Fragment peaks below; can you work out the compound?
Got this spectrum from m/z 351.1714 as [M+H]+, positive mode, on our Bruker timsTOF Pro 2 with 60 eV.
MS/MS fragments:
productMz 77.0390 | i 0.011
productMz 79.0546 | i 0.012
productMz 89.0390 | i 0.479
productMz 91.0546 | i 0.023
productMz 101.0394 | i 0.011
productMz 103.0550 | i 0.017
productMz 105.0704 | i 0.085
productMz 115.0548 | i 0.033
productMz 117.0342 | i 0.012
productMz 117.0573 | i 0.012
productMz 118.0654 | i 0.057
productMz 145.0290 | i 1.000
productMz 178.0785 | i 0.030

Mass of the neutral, [M+H]+ basis: 351.1714 - 1.0073 = 350.1641 Da
My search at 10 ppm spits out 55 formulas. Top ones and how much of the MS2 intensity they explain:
C18H23FN2O4 -0.2 ppm, 98%
C21H22N2O3 +3.1 ppm, 99%
C15H23N6O2P +6.0 ppm, 99%
C18H26N2O3S -6.5 ppm, 98%
Result: C21H22N2O3 (+3.1 ppm, RDBE 12). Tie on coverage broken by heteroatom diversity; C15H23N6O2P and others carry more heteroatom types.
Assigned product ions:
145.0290 C9H5O2+, loss of C12H18N2O
118.0654 C8H8N+, loss of C13H15NO3
115.0548 C9H7+, loss of C12H16N2O3
105.0704 C8H9+, loss of C13H14N2O3
89.0390 C7H5+, loss of C14H18N2O3
Fragment-to-structure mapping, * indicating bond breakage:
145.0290 *C(=O)c1cc2ccccc2o1
118.0654 *Cc1ccccc1CN*
105.0704 *Cc1ccccc1C*
Pretty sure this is O=C(NCc1ccccc1CN1CCOCC1)c1cc2ccccc2o1 - formula checks out as C21H22N2O3.
